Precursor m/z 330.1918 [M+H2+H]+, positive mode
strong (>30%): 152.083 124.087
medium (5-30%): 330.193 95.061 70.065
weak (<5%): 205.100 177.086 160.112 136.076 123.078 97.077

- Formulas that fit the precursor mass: C17H21N5O2 (-2.0 ppm), C16H25NO6 (+2.1 ppm), C14H24F3NO4 (+9.6 ppm); 28 CHNOPSFCl formulas within 10 ppm
- From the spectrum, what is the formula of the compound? C17H21N5O2
- Parent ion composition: C17H24N5O2+
- Write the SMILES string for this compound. c1(N(C)C)cnc(C(=O)N2CCN(c3ccccc3O)CC2)cn1
- Name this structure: 2-{4-[5-(dimethylamino)pyrazine-2-carbonyl]piperazin-1-yl}phenol
- Instrument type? Bruker timsTOF Pro 2
- Collision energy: 20/40/60 eV combined
- Collision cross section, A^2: 191.2
